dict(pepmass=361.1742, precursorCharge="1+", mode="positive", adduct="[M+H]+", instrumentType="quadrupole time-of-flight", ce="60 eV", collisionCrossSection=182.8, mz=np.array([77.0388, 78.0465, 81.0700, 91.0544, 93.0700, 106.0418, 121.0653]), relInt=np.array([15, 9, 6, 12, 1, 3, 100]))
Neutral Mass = 360.1661
Precursor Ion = C17H24F3N2O3+
Fragments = 121.0653 C8H9O+, 91.0544 C7H7+, 81.0700 C6H9+, 78.0465 C6H6+, 77.0388 C6H5+
Diagnostic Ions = 121.0653 = methoxybenzyl, 91.0544 = benzyl/tropylium, 77.0388 = phenyl
Formula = C17H23F3N2O3
Rdbe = 6
Groups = methoxy; urea; benzene ring; trifluoromethyl
Smiles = C1C(NC(=O)NCc2ccc(OC)cc2)CCCC1OCC(F)(F)F
Name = 3-[(4-methoxyphenyl)methyl]-1-[3-(2,2,2-trifluoroethoxy)cyclohexyl]urea
